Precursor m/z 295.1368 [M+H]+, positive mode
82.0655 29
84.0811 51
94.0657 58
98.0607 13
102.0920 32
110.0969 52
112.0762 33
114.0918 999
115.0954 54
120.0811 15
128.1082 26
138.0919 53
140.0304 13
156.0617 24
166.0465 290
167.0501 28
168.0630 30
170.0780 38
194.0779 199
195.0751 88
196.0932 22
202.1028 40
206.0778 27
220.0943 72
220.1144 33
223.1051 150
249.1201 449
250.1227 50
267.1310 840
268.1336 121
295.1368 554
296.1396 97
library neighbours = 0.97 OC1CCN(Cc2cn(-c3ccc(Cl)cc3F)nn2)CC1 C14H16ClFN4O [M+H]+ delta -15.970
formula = C14H16F2N4O
diagnostic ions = 84.0811 = tetrahydropyridinium (piperidine type)
smiles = OC1CCN(Cc2cn(-c3c(F)cccc3F)nn2)CC1
name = 1-{[1-(2,6-difluorophenyl)-1H-1,2,3-triazol-4-yl]methyl}piperidin-4-ol
instrument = Bruker timsTOF Pro 2
collision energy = 20 eV
ccs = 169.1
